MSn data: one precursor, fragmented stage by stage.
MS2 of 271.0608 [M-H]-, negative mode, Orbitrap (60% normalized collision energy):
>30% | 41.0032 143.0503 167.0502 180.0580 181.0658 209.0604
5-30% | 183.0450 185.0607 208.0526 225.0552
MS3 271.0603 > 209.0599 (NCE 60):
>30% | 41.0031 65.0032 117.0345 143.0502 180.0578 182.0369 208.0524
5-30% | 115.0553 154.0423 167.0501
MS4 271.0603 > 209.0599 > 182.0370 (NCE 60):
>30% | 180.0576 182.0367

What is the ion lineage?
C15H11O5- -(CH2O3)-> C14H9O2- -(C2H3)-> C12H6O2-
From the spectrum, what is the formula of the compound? C15H12O5. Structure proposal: O=C1OC(c2ccc(O)cc2)Cc2cc(O)cc(O)c21. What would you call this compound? (3R)-6,8-dihydroxy-3-(4-hydroxyphenyl)-3,4-dihydroisochromen-1-one. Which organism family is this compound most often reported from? Hydrangeaceae.
